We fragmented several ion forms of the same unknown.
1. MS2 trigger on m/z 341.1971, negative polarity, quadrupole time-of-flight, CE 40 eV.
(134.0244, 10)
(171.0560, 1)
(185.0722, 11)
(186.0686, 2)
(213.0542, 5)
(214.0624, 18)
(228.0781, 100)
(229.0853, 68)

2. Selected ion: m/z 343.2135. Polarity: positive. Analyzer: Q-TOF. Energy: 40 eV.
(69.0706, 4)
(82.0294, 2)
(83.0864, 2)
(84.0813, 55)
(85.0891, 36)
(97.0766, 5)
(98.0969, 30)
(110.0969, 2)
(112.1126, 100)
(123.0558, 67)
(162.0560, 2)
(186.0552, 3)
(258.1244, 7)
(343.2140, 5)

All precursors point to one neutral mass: 342.2044 from 341.1971 as [M-H]-; 342.2062 from 343.2135 as [M+H]+.
FORMULA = C19H26N4O2
FRAGMENTS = from the [M+H]+ precursor, 123.0558 C6H7N2O+; 112.1126 C7H14N+; 98.0969 C6H12N+; 85.0891 C5H11N+; 84.0813 C5H10N+
SMILES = Cc1c(C(=O)Nc2ccc(OCCN3CCC(C)C3)cc2)cnn1C
